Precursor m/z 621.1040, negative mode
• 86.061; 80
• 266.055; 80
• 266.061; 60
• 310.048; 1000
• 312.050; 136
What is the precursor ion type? [2M-H]-
Formula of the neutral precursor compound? C14H14ClNO5
What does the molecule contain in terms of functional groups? carboxylic acid, amide, benzene ring, morpholine, aryl chloride
Write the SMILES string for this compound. O=C(O)C1COCCN1C(=O)C1Cc2cc(Cl)ccc2O1
Library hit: 4-(5-chloro-2,3-dihydro-1-benzofuran-2-carbonyl)morpholine-3-carboxylic acid
Which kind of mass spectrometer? Bruker timsTOF Pro 2
Collision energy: 20 eV
CCS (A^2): 234.9
